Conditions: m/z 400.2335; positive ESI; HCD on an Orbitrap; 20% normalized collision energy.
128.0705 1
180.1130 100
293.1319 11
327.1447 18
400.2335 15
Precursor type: [M+H]+
Based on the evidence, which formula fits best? C21H29N5O3
Major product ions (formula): 327.1447 C17H19N4O3+; 180.1130 C9H14N3O+
Which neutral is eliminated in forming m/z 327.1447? C4H11N
Q: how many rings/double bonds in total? 10
Structure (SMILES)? Cc1noc(C2CCN(CC(=O)Nc3ccccc3C(=O)NCC(C)C)CC2)n1
